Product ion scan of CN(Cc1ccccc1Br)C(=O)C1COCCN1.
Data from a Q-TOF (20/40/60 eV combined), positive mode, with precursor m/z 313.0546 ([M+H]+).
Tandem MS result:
86.061 100 C4H8NO+
89.039 4 C7H5+
90.047 7 C7H6+
168.965 69 C7H6Br+
200.007 71 C8H11BrN+
313.055 9 C13H18BrN2O2+
